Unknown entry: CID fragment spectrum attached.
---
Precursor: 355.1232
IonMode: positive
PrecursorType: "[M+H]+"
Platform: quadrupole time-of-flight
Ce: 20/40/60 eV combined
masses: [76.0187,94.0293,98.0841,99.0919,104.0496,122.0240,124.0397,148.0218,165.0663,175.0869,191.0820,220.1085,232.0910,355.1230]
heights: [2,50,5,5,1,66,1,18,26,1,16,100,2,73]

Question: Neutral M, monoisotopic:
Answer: 354.1150
Question: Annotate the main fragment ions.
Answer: 220.1085 C11H14N3O2+, 165.0663 C8H9N2O2+, 148.0218 C8H6NS+, 122.0240 C6H4NO2+, 94.0293 C5H4NO+
Question: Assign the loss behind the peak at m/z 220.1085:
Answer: C7H5NS
Question: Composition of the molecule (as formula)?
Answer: C18H18N4O2S
Question: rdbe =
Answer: 12
Question: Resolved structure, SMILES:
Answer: O=C(c1cncc(O)c1)N1CCN(Cc2nc3ccccc3s2)CC1
